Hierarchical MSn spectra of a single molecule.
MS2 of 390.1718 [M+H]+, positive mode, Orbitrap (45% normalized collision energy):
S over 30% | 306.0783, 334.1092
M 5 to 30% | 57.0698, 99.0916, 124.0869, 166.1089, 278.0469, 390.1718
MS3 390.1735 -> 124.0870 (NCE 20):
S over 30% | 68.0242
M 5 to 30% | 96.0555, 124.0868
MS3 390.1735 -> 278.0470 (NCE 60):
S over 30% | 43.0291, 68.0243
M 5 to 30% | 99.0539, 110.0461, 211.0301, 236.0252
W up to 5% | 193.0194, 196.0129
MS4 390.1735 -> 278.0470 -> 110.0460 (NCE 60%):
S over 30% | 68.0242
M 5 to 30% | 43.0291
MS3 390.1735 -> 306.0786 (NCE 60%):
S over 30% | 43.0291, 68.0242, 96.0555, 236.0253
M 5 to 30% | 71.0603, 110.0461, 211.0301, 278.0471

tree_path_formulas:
C14H22F6N5O+ -(C6H12)-> C8H10F6N5O+
{"formula": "C14H21F6N5O", "smiles": "CCC(C)Nc1nc(OC(C(F)(F)F)C(F)(F)F)nc(N(CC)CC)n1"}
